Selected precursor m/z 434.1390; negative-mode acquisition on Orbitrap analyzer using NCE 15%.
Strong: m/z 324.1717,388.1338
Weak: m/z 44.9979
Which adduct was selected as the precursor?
[M+HCOO]-
Predicted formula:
C19H23N3O4S
Parent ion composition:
C20H24N3O6S-
Fragment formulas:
388.1338 C19H22N3O4S-; 324.1717 C19H22N3O2-
Neutral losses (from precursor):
CH2O2 (formic acid from the adduct) to 388.1338
Best-matching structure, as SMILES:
COc1ccc(CCC(=O)Nc2cc3c(cc2C)N(C)S(=O)(=O)N3C)cc1
